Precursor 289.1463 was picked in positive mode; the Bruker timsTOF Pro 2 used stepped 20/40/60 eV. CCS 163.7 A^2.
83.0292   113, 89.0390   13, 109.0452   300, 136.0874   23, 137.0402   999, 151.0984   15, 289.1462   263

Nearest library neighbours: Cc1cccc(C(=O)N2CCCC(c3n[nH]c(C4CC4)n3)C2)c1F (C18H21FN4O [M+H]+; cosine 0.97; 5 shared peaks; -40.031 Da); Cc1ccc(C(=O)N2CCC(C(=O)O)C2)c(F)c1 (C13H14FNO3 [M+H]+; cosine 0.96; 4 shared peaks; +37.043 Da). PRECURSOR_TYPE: [M+H]+. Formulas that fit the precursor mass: C15H17FN4O (+1.3 ppm), C9H22ClFN4O3 (+8.9 ppm), C11H23ClF2N2O2 (-9.0 ppm); 24 CHNOPSFCl formulas within 10 ppm. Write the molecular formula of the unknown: C15H17FN4O. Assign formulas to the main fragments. 137.0402 C8H6FO+; 109.0452 C7H6F+. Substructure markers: 109.0452 = fluorobenzyl. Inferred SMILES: Cc1ccc(C(=O)N2CCCCC2c2nnc[nH]2)c(F)c1. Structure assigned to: 1-(2-fluoro-4-methylbenzoyl)-2-(4H-1,2,4-triazol-3-yl)piperidine.
